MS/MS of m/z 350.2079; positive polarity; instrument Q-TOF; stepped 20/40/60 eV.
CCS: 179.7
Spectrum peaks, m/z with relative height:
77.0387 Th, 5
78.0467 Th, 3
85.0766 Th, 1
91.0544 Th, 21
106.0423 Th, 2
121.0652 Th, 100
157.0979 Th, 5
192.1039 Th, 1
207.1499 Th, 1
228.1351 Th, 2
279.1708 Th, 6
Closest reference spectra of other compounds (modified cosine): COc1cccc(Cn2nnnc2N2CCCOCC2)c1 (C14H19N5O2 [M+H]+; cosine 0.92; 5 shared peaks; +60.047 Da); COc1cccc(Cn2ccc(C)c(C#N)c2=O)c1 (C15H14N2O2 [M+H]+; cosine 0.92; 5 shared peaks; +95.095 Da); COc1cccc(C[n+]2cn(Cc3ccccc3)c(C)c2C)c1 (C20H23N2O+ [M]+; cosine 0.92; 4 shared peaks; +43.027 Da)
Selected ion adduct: [M+H]+
Neutral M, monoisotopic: 349.2002
Write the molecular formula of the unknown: C18H27N3O4
Give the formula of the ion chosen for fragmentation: C18H28N3O4+
Which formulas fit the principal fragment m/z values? 279.1708 C15H23N2O3+, 121.0652 C8H9O+, 91.0544 C7H7+
Elucidated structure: CCNC(=O)N1CCN(C(=O)C(C)OCc2cccc(OC)c2)CC1
Name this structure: N-ethyl-4-{2-[(3-methoxyphenyl)methoxy]propanoyl}piperazine-1-carboxamide
